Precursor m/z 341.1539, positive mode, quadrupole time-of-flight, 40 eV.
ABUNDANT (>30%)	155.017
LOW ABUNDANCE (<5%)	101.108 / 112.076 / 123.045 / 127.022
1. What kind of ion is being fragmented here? [M+H]+
2. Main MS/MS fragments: 155.017 C7H7O2S+, 127.022 C6H7OS+, 101.108 C5H13N2+
3. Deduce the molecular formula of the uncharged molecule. C16H24N2O4S
4. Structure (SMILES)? COc1ccc(S(=O)(=O)CC(C)C(=O)N2CCNCC2C)cc1
